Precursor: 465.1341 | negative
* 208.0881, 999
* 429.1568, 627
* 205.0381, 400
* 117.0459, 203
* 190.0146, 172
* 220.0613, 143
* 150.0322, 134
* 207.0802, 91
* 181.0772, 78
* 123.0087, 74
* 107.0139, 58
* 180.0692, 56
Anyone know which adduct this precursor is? [M+Cl]-. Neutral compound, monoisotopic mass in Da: 430.1641. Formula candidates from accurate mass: C17H19F5N8 (-1.4 ppm), C24H22N4O4 (+1.4 ppm), C14H20F2N10O4 (+2.3 ppm), C19H22F4N4O3 (+4.4 ppm); 96 CHNOPSFCl formulas within 5 ppm. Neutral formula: C24H22N4O4. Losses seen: ClH (hydrogen chloride) to 429.1568. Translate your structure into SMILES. COc1ccc(C(=O)NCC(=O)Nc2ccc(-n3cnc4ccccc43)cc2)cc1OC. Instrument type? Orbitrap ID-X, MSn scans merged into one pseudo-MS2. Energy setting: NCE 15/20/40/60 merged.
